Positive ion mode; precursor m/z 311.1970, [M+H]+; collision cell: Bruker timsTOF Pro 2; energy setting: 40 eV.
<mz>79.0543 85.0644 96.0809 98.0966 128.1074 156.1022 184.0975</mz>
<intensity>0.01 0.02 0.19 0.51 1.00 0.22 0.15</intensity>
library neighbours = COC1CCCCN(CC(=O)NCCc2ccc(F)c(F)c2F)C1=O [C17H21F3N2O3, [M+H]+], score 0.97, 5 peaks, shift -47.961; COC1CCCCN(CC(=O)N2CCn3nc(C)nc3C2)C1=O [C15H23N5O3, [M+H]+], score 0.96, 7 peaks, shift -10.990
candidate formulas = C16H26N2O4 (+1.5 ppm), C15H31ClO4 (-4.4 ppm), C9H23FN8O3 (+6.5 ppm), C15H29F2O2P (+7.7 ppm); 21 CHNOPSFCl formulas within 10 ppm
formula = C16H26N2O4
fragments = 184.0975 C9H14NO3+; 156.1022 C8H14NO2+; 128.1074 C7H14NO+; 98.0966 C6H12N+; 96.0809 C6H10N+
groups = amide, lactam, methoxy
smiles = COC1CCCCN(CC(=O)N2CC3(CCCOC3)C2)C1=O
